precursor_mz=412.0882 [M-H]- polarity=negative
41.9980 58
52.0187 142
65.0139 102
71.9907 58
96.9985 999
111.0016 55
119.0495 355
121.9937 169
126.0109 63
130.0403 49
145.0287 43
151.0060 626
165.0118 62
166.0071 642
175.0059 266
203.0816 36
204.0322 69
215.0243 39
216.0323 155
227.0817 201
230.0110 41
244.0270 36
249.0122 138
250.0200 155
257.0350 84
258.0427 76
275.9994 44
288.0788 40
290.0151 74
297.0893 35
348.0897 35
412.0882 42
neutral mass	413.0965
candidate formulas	C15H22Cl2F5NO2 (+1.7 ppm), C27H12FN3O (-2.3 ppm), C21H20ClN3O2S (-2.4 ppm); 102 CHNOPSFCl formulas within 5 ppm
formula	C21H20ClN3O2S
precursor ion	C21H19ClN3O2S-
fragments	227.0817 C13H11N2O2-, 175.0059 C9H4ClN2-, 119.0495 C8H7O-
smiles	COc1ccc(CCC(=O)Nc2c3c(nn2-c2ccc(Cl)cc2)CSC3)cc1
instrument	Orbitrap ID-X
collision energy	NCE 60
